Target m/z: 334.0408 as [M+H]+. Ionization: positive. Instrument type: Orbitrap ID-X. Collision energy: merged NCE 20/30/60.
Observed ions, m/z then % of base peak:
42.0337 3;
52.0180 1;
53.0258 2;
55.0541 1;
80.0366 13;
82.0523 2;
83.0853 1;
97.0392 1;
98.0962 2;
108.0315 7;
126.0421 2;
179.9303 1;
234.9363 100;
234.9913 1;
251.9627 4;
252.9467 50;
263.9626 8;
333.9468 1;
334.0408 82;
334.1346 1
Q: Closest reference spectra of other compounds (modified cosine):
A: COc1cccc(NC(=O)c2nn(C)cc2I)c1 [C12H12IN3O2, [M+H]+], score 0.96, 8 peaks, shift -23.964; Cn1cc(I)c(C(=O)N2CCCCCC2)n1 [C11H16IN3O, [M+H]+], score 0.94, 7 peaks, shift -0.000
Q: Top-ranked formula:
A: C11H16IN3O
Q: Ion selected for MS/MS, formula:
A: C11H17IN3O+
Q: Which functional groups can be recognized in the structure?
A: amide; piperidine; pyrazole
Q: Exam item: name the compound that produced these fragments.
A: (4-iodo-1-methyl-1H-pyrazol-3-yl)(2-methylpiperidin-1-yl)methanone
Q: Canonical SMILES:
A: CC1CCCCN1C(=O)c1nn(C)cc1I
